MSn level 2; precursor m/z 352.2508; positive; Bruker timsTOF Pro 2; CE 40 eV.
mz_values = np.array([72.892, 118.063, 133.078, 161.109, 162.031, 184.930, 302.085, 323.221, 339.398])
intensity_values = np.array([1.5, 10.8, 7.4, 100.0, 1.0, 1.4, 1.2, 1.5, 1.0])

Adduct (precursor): [M+H]+. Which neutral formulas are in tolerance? C17H37NO4S (-2.3 ppm), C21H29N5 (+3.5 ppm), C17H34FNO5 (+4.0 ppm), C18H33N5S (-6.1 ppm); 16 CHNOPSFCl formulas within 10 ppm. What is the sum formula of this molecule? C21H29N5. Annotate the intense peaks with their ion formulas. 161.109 C10H13N2+; 133.078 C8H9N2+. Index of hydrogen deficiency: 10. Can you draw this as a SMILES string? C1CCN(c2ccc(CNCC3CCN(C)C3c3cccnc3)cn2)C1.
